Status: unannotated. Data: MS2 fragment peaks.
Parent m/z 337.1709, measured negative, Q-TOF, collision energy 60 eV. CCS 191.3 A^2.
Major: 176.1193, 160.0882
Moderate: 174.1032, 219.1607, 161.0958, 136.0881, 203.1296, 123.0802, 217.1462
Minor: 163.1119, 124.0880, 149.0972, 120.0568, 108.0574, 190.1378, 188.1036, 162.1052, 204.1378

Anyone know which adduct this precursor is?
[M-H]-
Best-fit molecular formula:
C16H26N4O2S
Deduced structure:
C=CCCS(=O)(=O)N1CC(c2nc(C(C)C)n[nH]2)C(C2CC2)C1
What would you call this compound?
rac-5-[(3R,4R)-1-(but-3-ene-1-sulfonyl)-4-cyclopropylpyrrolidin-3-yl]-3-(propan-2-yl)-1H-1,2,4-triazole
